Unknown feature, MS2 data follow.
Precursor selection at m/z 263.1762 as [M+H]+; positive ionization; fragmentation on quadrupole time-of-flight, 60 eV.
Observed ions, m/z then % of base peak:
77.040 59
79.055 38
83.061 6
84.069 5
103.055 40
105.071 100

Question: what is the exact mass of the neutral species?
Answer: 262.1681
Question: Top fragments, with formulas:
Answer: 105.071 C8H9+, 103.055 C8H7+, 83.061 C4H7N2+, 79.055 C6H7+, 77.040 C6H5+
Question: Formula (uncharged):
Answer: C15H22N2O2
Question: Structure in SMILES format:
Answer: Cc1ccccc1CN1CCN(C(C)C(=O)O)CC1
Question: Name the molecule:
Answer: 2-{4-[(2-methylphenyl)methyl]piperazin-1-yl}propanoic acid
